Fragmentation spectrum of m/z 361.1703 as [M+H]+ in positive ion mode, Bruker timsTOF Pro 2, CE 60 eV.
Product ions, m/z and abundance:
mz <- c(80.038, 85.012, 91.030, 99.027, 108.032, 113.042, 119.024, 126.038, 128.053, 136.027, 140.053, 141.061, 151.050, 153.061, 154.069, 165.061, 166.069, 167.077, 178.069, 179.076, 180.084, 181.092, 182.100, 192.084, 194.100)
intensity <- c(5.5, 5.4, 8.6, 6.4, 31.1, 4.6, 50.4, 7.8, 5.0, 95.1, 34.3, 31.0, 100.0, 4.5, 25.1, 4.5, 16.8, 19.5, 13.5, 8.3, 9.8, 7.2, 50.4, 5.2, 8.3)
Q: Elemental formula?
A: C18H24N4O2S
Q: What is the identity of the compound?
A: N-(6-methoxypyridin-3-yl)-3-[4-(propan-2-yl)-1,3-thiazol-2-yl]piperidine-1-carboxamide
Q: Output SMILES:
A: COc1ccc(NC(=O)N2CCCC(c3nc(C(C)C)cs3)C2)cn1
